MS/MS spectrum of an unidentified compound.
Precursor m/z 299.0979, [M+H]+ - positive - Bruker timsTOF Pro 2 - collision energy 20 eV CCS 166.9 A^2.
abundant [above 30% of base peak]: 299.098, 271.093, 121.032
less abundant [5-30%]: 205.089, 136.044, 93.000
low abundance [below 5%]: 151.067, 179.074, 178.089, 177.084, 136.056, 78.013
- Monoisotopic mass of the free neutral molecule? 298.0900
- What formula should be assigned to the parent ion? C12H16FN4O2S+
- Major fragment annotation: 205.089 C10H10FN4+; 121.032 C4H9O2S+; 93.000 C2H5O2S+
- m/z 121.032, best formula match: C4H9O2S+
- Which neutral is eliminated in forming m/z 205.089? C2H6O2S
- Provide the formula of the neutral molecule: C12H15FN4O2S
- Hydrogen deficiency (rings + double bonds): 7
- Groups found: benzene ring; aryl fluoride
- Proposed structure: CCS(=O)(=O)CCn1nnc(-c2ccc(F)c(C)c2)n1
